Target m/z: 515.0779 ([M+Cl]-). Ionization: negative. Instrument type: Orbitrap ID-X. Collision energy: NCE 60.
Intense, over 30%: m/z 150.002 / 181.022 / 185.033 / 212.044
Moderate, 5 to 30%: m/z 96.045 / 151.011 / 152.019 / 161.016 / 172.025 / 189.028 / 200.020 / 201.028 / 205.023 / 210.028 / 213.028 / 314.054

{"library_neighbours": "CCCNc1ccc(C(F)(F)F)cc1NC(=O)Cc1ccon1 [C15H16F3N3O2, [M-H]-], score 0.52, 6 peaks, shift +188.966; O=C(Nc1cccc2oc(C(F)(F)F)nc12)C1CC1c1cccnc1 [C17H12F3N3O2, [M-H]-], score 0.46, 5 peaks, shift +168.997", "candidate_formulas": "C13H21ClF4N8O3S (+0.6 ppm), C21H19F3N4O4S (+1.2 ppm), C19H22ClF4N4O2P (-4.2 ppm), C15H28Cl2FN4O6P (-4.7 ppm), C17H25ClF4N2O5S (-5.0 ppm); 228 CHNOPSFCl formulas within 5 ppm", "formula": "C21H19F3N4O4S", "precursor_ion": "C21H19ClF3N4O4S-", "groups": "amide, aniline nitrogen, nitro, thioether, benzene ring, trifluoromethyl", "smiles": "Cc1cc(CSc2ccccc2C(=O)NCCNc2ccc(C(F)(F)F)cc2[N+](=O)[O-])on1"}
